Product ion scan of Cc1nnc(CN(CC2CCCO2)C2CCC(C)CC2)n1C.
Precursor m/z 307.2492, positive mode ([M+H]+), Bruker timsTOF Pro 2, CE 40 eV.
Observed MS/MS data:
MAJOR (>30%): 114.092 [C6H12NO+]; 210.186 [C13H24NO+] | MODERATE (5-30%): 70.067 [C4H8N+]; 97.102 [C7H13+] | MINOR (<5%): 83.050 [C5H7O+]; 85.066 [C5H9O+]; 86.061; 96.082 [C6H10N+]; 154.123 [C9H16NO+]
Ion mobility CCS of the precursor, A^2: 179.8
